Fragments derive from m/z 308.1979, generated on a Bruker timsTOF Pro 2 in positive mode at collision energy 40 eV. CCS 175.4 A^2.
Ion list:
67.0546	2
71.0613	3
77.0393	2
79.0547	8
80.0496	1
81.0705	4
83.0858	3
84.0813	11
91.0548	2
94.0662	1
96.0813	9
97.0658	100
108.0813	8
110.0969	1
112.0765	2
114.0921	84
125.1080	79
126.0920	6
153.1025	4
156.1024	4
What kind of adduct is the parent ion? [M+H]+. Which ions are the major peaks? 125.1080 C7H13N2+; 114.0921 C6H12NO+; 97.0658 C6H9O+. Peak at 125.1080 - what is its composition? C7H13N2+. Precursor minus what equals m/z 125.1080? C9H13NO3. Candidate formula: C16H25N3O3. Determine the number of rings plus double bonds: 6. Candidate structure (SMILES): CC(=O)NC(c1nc(C2CCCCC2)no1)C1CCOCC1.
